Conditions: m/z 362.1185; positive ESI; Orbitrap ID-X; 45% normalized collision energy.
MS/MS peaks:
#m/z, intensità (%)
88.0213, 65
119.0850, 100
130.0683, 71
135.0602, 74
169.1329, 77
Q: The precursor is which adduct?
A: [M+Na]+
Q: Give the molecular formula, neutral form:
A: C17H22FNO3S
Q: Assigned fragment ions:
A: 135.0602 C9H8F+; 130.0683 C6H12NS+; 119.0850 C9H11+; 88.0213 C3H6NS+
Q: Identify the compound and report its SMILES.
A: CC(=O)OC(C)(C)C(=O)N1CCSC(c2ccccc2F)CC1
